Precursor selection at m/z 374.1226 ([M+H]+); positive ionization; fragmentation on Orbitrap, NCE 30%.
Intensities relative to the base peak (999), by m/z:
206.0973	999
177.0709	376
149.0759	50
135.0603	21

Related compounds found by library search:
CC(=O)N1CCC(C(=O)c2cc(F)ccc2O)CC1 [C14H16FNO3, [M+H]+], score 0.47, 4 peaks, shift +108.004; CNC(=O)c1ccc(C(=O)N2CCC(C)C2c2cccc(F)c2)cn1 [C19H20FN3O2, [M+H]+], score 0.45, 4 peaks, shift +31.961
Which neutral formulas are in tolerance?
C13H20N5O6P (+0.5 ppm), C13H26ClFN3O2PS (-0.7 ppm), C20H20FNO3S (+1.4 ppm), C12H24FN3O5S2 (+3.2 ppm), C15H15N7O5 (+5.0 ppm); 57 CHNOPSFCl formulas within 5 ppm
Elemental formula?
C20H20FNO3S
PRECURSOR_FORMULA:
C20H21FNO3S+
Identity:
Prasugrel
Give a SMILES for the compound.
N1(C(C(=O)C2CC2)c2ccccc2F)CCc2sc(OC(C)=O)cc2C1
